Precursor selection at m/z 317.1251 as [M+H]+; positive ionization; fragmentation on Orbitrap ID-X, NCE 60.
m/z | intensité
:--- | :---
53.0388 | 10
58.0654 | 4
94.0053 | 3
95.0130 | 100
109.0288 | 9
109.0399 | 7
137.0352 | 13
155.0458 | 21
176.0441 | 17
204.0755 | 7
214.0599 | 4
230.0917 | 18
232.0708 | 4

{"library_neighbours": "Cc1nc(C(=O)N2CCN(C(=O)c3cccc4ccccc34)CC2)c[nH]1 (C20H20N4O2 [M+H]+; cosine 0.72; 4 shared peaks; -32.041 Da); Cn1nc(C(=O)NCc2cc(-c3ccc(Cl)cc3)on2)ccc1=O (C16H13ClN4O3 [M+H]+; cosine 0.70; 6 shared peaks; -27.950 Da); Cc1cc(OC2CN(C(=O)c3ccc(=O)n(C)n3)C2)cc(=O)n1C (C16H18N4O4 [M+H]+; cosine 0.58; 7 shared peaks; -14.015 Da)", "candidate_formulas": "C8H22ClN6O3P (-0.4 ppm), C15H16N4O4 (+2.1 ppm), C15H24O3S2 (+3.6 ppm), C10H17ClN8O2 (+4.8 ppm); 24 CHNOPSFCl formulas within 5 ppm", "formula": "C15H16N4O4", "groups": "amide, piperazine, furan", "smiles": "Cn1nc(C(=O)N2CCN(C(=O)c3ccco3)CC2)ccc1=O"}
